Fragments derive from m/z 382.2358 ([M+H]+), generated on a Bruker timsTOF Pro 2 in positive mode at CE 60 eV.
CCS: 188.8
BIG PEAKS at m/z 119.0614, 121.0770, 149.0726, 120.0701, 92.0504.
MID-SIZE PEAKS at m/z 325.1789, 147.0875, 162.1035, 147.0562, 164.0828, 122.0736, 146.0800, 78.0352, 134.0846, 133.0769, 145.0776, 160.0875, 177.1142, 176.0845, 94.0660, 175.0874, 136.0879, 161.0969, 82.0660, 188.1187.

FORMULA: C20H27N7O
SMILES: CN1CCN(c2cc(C(=O)N3CCCC(c4ccnc(N)n4)C3)ccn2)CC1
NAME: 4-{1-[2-(4-methylpiperazin-1-yl)pyridine-4-carbonyl]piperidin-3-yl}pyrimidin-2-amine
